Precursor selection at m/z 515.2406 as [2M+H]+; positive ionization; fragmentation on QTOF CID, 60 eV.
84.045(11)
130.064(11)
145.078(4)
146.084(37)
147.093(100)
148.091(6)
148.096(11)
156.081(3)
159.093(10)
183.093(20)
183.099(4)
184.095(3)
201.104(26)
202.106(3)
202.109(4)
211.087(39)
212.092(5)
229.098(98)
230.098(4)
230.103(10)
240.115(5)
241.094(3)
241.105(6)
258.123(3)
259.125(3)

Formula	C14H15N3O2
Smiles	Cc1cc2cc(NC(=O)C3CNC(=O)C3)ccc2[nH]1
